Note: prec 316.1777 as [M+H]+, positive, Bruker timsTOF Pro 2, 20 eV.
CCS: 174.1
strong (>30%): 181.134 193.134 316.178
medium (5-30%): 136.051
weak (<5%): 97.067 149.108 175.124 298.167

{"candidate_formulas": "C16H21N5O2 (+2.9 ppm), C13H25N5O2S (-7.8 ppm), C10H26ClN5O4 (+9.8 ppm); 24 CHNOPSFCl formulas within 10 ppm", "formula": "C16H21N5O2", "precursor_ion": "C16H22N5O2+", "fragments": "298.167 C16H20N5O+, 193.134 C11H17N2O+, 181.134 C10H17N2O+, 136.051 C6H6N3O+, 97.067 C6H9O+", "neutral_losses": "H2O (water) to 298.167", "name": "N-{[(2R,3S)-2-(1-ethyl-1H-pyrazol-5-yl)oxan-3-yl]methyl}pyrimidine-4-carboxamide", "smiles": "c1(C2OCCCC2CNC(=O)c2ccncn2)ccnn1CC"}
